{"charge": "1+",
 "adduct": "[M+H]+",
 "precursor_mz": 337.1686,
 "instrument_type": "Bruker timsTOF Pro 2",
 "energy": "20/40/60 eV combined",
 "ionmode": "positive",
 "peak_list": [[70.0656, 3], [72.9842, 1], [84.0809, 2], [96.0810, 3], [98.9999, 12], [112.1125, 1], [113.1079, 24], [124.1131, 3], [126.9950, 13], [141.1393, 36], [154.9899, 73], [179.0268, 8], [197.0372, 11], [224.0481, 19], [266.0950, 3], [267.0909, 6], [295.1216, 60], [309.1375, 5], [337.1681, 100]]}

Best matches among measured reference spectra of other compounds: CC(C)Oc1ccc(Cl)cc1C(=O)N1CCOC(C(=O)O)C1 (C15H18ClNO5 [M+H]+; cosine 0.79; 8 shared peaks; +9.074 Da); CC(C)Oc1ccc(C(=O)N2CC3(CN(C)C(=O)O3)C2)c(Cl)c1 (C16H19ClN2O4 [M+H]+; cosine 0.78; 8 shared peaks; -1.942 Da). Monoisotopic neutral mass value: 336.1605. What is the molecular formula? C18H25ClN2O2. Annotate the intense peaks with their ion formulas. 295.1216 C15H20ClN2O2+; 224.0481 C11H11ClNO2+; 154.9899 C7H4ClO2+; 141.1393 C8H17N2+; 113.1079 C6H13N2+. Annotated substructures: amide; tertiary amine; benzene ring; pyrrolidine; aryl chloride. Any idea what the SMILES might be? CC(C)Oc1ccc(Cl)cc1C(=O)N1CCC(N2CCCC2)C1. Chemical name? 1'-[5-chloro-2-(propan-2-yloxy)benzoyl]-1,3'-bipyrrolidine.
